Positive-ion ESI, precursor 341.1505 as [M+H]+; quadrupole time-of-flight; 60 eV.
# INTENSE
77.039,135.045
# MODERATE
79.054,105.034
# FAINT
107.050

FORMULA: C19H20N2O4
SMILES: C1c2ccccc2OC1CNC(=O)N(C)Cc1ccc2c(c1)OCO2
